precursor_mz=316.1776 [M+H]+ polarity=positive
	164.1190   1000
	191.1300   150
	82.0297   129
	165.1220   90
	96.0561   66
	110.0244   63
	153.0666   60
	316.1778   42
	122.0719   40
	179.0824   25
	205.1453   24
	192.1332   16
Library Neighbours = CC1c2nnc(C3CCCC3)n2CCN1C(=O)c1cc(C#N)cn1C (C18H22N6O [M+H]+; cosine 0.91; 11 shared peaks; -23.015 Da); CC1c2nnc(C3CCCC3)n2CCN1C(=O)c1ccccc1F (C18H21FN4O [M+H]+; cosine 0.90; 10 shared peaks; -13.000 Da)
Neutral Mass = 315.1695
Formula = C16H21N5O2
Rdbe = 9
Smiles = n1nc2n(c1C1CCCC1)CCN(C(=O)c1cc(C)no1)C2C
Name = 5-{3-cyclopentyl-8-methyl-5H,6H,7H,8H-[1,2,4]triazolo[4,3-a]pyrazine-7-carbonyl}-3-methyl-1,2-oxazole
Instrument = Bruker timsTOF Pro 2
Collision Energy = 40 eV
Ccs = 180.3
